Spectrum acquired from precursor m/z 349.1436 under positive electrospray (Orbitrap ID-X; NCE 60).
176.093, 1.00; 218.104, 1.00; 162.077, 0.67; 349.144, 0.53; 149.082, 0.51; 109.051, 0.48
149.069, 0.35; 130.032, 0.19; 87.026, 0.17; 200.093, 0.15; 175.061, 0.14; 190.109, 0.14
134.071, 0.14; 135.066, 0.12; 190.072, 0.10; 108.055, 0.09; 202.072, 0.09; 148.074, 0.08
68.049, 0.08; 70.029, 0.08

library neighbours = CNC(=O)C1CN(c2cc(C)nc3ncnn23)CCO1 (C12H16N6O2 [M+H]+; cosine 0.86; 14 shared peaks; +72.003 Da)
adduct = [M+H]+
neutral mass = 348.1368
formula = C15H20N6O2S
precursor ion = C15H21N6O2S+
rdbe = 9
groups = amide, thioether, morpholine, pyrimidine
name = 4-{5-methyl-[1,2,4]triazolo[1,5-a]pyrimidin-7-yl}-2-(thiomorpholine-4-carbonyl)morpholine
smiles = Cc1cc(N2CCOC(C(=O)N3CCSCC3)C2)n2ncnc2n1
